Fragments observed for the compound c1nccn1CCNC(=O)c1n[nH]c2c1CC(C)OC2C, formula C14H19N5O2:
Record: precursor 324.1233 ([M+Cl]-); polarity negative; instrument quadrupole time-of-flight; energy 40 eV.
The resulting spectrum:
67.0302/32 "C3H3N2-" | 107.0617/59 "C6H7N2-" | 151.0884/12 "C8H11N2O-" | 176.0827/100 "C9H10N3O-" | 220.1098/55 "C11H14N3O2-" | 244.1202/43 "C12H14N5O-" | 288.1454/35 "C14H18N5O2-"
CCS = 182.5
